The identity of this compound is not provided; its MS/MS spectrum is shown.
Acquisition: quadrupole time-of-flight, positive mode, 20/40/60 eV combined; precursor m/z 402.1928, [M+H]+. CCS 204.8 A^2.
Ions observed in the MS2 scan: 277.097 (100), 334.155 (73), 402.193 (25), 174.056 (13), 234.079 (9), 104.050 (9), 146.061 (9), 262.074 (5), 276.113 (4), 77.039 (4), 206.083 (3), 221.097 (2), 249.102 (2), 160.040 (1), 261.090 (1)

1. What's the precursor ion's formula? C23H24N5O2+
2. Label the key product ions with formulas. 334.155 C20H20N3O2+; 277.097 C17H13N2O2+; 276.113 C17H14N3O+; 77.039 C6H5+
3. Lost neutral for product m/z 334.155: C3H4N2
4. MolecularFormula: C23H23N5O2
5. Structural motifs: amide, methoxy, benzene ring, imidazole, pyrazole
6. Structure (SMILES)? COc1ccc(-c2nn(-c3ccccc3)cc2C(=O)NCCCn2ccnc2)cc1
7. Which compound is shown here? N-[3-(1H-imidazol-1-yl)propyl]-3-(4-methoxyphenyl)-1-phenyl-1H-pyrazole-4-carboxamide
